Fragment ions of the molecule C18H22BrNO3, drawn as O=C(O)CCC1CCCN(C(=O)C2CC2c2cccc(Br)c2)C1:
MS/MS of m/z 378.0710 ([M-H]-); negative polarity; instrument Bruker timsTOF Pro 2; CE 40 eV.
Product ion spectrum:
# strong, >30%
78.9186 [Br-]; 156.1027 [C8H14NO2-]
# medium, 5-30%
378.0712 [C18H21BrNO3-]; 160.0520
# weak, <5%
252.0539; 191.0396; 332.0843
Collision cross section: 194.4
